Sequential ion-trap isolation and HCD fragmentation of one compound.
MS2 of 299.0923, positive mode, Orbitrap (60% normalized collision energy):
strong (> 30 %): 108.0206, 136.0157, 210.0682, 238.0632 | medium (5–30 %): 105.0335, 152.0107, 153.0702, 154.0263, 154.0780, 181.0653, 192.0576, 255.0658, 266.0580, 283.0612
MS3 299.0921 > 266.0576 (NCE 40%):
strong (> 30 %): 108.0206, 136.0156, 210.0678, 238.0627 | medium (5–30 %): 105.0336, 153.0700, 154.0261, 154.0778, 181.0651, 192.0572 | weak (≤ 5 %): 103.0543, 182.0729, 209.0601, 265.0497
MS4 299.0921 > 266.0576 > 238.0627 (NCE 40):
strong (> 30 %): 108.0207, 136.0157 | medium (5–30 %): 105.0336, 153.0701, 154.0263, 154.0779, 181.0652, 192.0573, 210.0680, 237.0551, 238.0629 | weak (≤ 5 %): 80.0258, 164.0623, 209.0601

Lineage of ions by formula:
C17H15O5+ -(CH5O)-> C16H10O4+ -(CO)-> C15H10O3+
Adduct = [M+H]+
Formula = C17H14O5
Np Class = Shikimates and Phenylpropanoids / Flavonoids
Name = Mosloflavone
Smiles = COc1cc2oc(-c3ccccc3)cc(=O)c2c(O)c1OC
